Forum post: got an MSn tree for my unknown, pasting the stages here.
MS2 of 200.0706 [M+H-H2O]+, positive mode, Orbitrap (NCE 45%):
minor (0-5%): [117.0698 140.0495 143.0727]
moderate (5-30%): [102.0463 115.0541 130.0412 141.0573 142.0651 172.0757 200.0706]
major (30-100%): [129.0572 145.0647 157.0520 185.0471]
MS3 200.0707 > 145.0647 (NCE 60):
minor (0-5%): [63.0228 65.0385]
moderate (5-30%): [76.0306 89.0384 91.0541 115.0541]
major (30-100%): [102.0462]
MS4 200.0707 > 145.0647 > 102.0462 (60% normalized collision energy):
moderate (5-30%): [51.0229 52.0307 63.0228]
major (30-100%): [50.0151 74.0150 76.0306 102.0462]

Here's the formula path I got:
C12H10NO2+ -(C2HNO)-> C10H9O+ -(C2H3O)-> C8H6+
{"formula": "C12H11NO3", "smiles": "O(C)c1cccc(-c2c[nH]cc2C(=O)O)c1", "name": "4-(3-methoxyphenyl)-1H-pyrrole-3-carboxylic acid"}
